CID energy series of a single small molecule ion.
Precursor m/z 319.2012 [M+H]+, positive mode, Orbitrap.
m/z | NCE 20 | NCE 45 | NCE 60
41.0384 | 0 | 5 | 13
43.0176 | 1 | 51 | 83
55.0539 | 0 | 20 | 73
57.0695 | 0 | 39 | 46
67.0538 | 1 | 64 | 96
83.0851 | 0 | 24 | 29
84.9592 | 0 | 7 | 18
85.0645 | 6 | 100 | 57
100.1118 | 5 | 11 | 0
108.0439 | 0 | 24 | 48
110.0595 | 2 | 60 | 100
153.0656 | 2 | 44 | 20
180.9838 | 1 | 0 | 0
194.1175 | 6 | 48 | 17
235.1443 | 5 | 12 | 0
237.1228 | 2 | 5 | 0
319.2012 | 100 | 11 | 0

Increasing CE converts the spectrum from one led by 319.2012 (C18H27N2O3+) to one led by 110.0595 (C6H8NO+).
FRAGMENTS: 235.1443 C13H19N2O2+; 194.1175 C11H16NO2+; 153.0656 C7H9N2O2+; 110.0595 C6H8NO+; 108.0439 C6H6NO+; 100.1118 C6H14N+; 85.0645 C5H9O+; 83.0851 C6H11+
FORMULA: C18H26N2O3
SMILES: O=C(Nc1ccc(OCC2CCCO2)cc1)NC1CCCCC1
